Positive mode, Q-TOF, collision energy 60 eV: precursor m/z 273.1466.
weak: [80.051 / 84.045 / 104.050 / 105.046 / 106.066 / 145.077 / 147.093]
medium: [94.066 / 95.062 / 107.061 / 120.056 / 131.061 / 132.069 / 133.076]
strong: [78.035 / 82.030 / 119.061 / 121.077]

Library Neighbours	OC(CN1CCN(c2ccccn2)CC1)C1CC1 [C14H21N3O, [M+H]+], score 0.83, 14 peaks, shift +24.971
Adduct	[M+H]+
Formula	C13H16N6O
Fragments	133.076 C8H9N2+; 131.061 C8H7N2+; 121.077 C7H9N2+; 119.061 C7H7N2+; 107.061 C6H7N2+; 95.062 C5H7N2+; 82.030 C4H4NO+; 78.035 C5H4N+
Rdbe	9
Groups	amide; pyridine; piperazine
Smiles	Cn1nncc1C(=O)N1CCN(c2ccccn2)CC1
